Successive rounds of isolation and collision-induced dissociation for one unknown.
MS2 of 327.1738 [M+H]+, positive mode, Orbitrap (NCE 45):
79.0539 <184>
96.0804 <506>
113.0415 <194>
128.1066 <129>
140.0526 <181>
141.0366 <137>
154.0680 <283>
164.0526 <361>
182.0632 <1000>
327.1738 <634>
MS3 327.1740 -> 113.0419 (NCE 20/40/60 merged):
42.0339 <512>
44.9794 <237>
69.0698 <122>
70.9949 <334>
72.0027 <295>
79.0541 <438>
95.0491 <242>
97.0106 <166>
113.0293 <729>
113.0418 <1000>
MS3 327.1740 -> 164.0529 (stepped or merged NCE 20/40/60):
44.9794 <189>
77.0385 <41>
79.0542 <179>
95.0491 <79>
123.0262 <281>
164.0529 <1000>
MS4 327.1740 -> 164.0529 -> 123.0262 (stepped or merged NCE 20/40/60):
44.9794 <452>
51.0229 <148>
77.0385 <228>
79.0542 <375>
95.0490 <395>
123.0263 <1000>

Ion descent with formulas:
C16H27N2O3S+ -(C7H17NO3)-> C9H10NS+ -(C2H3N)-> C7H7S+
Question: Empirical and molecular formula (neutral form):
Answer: C16H26N2O3S
Question: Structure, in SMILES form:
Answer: COCC1(O)CCN(C(=O)c2sc(C)nc2CC(C)C)CC1
